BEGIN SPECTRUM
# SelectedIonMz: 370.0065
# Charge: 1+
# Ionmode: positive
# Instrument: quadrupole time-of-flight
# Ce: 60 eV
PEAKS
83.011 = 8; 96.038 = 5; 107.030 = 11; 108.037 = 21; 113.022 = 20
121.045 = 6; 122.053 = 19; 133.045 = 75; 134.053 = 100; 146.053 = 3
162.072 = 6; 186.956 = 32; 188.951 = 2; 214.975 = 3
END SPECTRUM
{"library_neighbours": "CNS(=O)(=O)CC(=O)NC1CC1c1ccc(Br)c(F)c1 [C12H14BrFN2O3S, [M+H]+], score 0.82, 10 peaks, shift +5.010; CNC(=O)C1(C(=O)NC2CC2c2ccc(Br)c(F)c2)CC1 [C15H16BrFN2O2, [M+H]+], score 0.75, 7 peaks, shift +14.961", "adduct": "[M+H]+", "formula": "C13H12BrF4NO2", "smiles": "O(CC(=O)NC1CC1c1ccc(Br)c(F)c1)CC(F)(F)F"}
